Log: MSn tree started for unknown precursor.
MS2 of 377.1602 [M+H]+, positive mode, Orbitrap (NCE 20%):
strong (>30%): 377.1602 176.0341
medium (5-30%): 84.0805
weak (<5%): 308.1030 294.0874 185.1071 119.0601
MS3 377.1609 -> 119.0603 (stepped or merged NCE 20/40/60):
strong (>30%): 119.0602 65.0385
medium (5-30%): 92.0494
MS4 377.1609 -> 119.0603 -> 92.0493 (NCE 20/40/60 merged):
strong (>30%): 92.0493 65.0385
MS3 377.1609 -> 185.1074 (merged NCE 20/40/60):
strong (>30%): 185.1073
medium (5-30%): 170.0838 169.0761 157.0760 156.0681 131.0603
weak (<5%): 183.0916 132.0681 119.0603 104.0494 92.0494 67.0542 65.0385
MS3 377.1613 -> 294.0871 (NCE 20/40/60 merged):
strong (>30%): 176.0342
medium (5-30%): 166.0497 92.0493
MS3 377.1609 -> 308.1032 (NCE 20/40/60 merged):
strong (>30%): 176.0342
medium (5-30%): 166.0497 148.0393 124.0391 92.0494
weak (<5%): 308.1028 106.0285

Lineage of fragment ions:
C21H21N4O3+ -(C14H14N2O3)-> C7H7N2+ -(CHN)-> C6H6N+
C21H21N4O3+ -(C9H8N2O3)-> C12H13N2+
C21H21N4O3+ -(C4H7N)-> C17H14N3O3+
Formula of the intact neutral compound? C21H20N4O3. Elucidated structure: c1ccc2nc(C3CCCCN3C(=O)c3ccc4c(c3)NC(=O)CO4)[nH]c2c1.
